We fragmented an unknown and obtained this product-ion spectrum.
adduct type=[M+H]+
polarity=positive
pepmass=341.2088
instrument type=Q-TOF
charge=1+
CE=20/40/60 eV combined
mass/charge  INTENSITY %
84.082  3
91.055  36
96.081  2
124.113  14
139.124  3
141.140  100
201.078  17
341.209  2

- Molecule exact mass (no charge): 340.2012
- Precursor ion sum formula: C18H25N6O+
- Main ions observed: 201.078 C10H9N4O+, 141.140 C8H17N2+, 139.124 C8H15N2+, 124.113 C8H14N+, 91.055 C7H7+
- The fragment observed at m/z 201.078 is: C10H9N4O+
- Loss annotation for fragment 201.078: C8H16N2
- Which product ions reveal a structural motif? 91.055 = benzyl/tropylium
- Which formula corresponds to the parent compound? C18H24N6O
- Rings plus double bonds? 10
- Functional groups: tertiary amine, urea, benzene ring, piperazine, pyrrolidine
- Top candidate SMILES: CC1CN2CCCC2CN1C(=O)Nc1cn(Cc2ccccc2)nn1
